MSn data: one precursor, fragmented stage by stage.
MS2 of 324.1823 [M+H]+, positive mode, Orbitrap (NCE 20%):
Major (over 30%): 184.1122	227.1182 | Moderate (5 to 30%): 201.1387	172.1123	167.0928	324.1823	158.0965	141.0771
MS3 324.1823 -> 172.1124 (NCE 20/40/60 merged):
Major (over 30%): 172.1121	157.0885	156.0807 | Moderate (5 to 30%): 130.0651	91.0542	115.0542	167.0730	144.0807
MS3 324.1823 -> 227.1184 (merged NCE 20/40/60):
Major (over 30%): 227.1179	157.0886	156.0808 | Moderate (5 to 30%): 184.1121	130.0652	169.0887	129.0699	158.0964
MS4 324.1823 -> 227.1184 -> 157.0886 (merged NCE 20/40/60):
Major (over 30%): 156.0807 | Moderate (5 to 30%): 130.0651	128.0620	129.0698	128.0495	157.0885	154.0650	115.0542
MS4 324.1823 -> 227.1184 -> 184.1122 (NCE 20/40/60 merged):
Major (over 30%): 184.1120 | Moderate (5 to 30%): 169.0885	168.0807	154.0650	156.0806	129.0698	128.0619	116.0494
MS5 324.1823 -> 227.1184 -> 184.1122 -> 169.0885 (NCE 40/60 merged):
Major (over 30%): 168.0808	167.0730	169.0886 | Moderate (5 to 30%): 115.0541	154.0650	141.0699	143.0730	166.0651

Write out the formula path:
C18H22N5O+ -(C6H8N4O)-> C12H14N+
C18H22N5O+ -(C4H7N3)-> C14H15N2O+ -(C3H4NO)-> C11H11N+
C18H22N5O+ -(C4H7N3)-> C14H15N2O+ -(CHNO)-> C13H14N+ -(CH3)-> C12H11N+
1. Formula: C18H21N5O
2. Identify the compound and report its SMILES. CC1=Nc2ccccc2C12CCN(C(=O)Nc1cnn(C)c1)CC2
